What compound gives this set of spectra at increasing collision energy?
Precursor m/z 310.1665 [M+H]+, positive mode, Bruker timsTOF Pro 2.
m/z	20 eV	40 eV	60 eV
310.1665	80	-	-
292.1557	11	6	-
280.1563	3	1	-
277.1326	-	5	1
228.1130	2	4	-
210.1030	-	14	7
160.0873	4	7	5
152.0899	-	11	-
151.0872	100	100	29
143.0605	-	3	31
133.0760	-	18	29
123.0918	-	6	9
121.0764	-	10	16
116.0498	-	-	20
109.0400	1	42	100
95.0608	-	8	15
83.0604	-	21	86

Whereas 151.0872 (C8H11N2O+) is the most intense fragment under gentle conditions, 109.0400 (C5H5N2O+) prevails under harsh ones.
Assign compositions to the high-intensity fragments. 292.1557 C17H18N5+, 210.1030 C13H12N3+, 151.0872 C8H11N2O+, 143.0605 C9H7N2+, 133.0760 C8H9N2+, 121.0764 C7H9N2+, 116.0498 C8H6N+, 109.0400 C5H5N2O+. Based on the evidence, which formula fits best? C17H19N5O. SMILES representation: Cc1cccc2c(NC3CCOC3c3nccn3C)ncnc12.
